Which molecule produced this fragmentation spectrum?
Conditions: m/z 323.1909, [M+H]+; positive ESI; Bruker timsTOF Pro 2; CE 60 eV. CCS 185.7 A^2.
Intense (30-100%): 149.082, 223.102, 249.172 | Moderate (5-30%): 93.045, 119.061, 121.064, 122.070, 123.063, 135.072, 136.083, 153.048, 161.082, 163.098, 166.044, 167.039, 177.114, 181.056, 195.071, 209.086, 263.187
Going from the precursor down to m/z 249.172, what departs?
C3H6S
What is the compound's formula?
C16H26N4OS
Structural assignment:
CC(C)(C)C1CN(c2cc(N3CCSCC3)ncn2)CCO1
